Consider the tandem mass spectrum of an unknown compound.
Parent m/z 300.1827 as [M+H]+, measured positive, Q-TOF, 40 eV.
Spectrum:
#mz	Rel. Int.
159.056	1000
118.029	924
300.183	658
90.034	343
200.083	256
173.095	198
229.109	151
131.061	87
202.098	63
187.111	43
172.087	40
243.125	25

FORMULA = C16H21N5O
NAME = 1-[4-(3,5-dimethyl-1H-1,2,4-triazol-1-yl)benzoyl]-3-methylpiperazine
SMILES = Cc1nc(C)n(-c2ccc(C(=O)N3CCNC(C)C3)cc2)n1
